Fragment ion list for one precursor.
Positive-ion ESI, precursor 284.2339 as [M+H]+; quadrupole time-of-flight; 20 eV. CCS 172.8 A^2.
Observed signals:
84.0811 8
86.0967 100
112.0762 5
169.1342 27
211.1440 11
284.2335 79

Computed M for [M+H]+: 284.2339 - 1.0073 = 283.2266
With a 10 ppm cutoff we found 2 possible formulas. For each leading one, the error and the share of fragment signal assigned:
C15H29N3O2 +2.3 ppm, 100%
C8H26FN9O +7.7 ppm, 91%
In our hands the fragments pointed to C15H29N3O2: +2.3 ppm, RDBE 3.
Going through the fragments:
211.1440 C11H19N2O2+, loss of C4H11N
169.1342 C9H17N2O+, loss of C6H13NO
112.0762 C6H10NO+, loss of C9H20N2O
86.0967 C5H12N+, loss of C10H18N2O2
84.0811 C5H10N+, loss of C10H20N2O2
Parts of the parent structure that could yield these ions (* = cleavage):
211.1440 *CC(=O)N1CC(C)N(CCOC)C(C)C1
169.1342 *N1CC(C)N(CCOC)C(C)C1
112.0762 *C(=O)CN(C)C1CC1
86.0967 *CN(C)C1CC1
Verdict: 2-[cyclopropyl(methyl)amino]-1-[4-(2-methoxyethyl)-3,5-dimethylpiperazin-1-yl]ethan-1-one, formula C15H29N3O2, SMILES COCCN1C(C)CN(C(=O)CN(C)C2CC2)CC1C.
